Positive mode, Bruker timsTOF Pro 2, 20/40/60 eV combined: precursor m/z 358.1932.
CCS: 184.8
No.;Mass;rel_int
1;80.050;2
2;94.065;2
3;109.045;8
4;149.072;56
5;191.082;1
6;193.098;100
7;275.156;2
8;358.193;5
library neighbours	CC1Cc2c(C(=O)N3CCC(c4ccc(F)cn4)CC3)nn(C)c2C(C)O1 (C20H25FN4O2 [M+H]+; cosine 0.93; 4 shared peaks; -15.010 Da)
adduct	[M+H]+
candidate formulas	C15H27F4N3S (-0.7 ppm), C11H26F2N7O2P (+1.6 ppm), C20H24FN3O2 (+1.9 ppm), C10H28N7O5P (-8.5 ppm); 48 CHNOPSFCl formulas within 10 ppm
formula	C20H24FN3O2
precursor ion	C20H25FN3O2+
fragments	193.098 C10H13N2O2+; 109.045 C7H6F+
diagnostic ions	109.045 = fluorobenzyl
groups	amide, benzene ring, pyrazole, aryl fluoride
smiles	CC1Cc2c(C(=O)N(Cc3cccc(F)c3)C3CC3)nn(C)c2C(C)O1
